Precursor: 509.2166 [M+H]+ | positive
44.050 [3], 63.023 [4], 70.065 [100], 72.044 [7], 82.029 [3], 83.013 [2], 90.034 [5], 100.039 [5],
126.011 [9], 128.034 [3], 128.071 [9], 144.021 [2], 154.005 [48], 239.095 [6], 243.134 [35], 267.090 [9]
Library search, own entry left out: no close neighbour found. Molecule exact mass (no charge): 508.2089. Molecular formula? C24H33ClN4O6. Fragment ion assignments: 267.090 C13H16ClN2O2+, 243.134 C11H19N2O4+, 154.005 C7H5ClNO+, 128.071 C6H10NO2+, 70.065 C4H8N+. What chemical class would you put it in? Amino acids, peptides, and analogues. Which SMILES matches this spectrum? c1c(C(=O)NC(C(=O)N2CCCC2C(=O)NC2CC(=O)OC2OCC)C(C)(C)C)ccc(N)c1Cl. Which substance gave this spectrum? Belnacasan. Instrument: Orbitrap ID-X, MSn scans merged into one pseudo-MS2. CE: stepped or merged NCE 15/20/40/60.
